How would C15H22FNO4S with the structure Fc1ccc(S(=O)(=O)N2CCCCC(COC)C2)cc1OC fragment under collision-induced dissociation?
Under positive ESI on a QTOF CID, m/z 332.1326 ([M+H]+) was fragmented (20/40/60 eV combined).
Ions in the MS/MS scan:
83.0736:14
95.0297:25
110.0969:37
111.1045:23
125.0402:50
189.0019:16
300.1078:100
332.1331:16
